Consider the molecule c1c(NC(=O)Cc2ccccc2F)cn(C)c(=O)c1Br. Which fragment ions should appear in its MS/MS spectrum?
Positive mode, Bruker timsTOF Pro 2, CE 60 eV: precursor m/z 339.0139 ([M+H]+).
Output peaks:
LARGE (>30%): 95.061 96.068 109.045 124.063 174.963 187.958 202.982 | MEDIUM (5-30%): 96.045 97.051 106.052 123.056 159.964
CCS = 167.7
